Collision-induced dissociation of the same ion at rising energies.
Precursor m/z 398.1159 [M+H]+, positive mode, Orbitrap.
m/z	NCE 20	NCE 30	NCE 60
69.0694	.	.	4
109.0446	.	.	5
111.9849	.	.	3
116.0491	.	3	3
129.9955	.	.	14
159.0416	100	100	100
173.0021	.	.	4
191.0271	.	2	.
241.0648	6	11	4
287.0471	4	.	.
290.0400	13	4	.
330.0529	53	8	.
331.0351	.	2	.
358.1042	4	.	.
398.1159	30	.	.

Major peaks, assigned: 330.0529 C13H11F3N3O2S+; 290.0400 C13H9FN3O2S+; 159.0416 C8H6F3+. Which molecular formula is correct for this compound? C18H18F3N3O2S. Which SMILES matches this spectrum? O=C(NCc1cccc(C(F)(F)F)c1)c1csc(C(=O)NC2CCCC2)n1. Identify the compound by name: N2-CYCLOPENTYL-N4-{[3-(TRIFLUOROMETHYL)PHENYL]METHYL}-1,3-THIAZOLE-2,4-DICARBOXAMIDE.
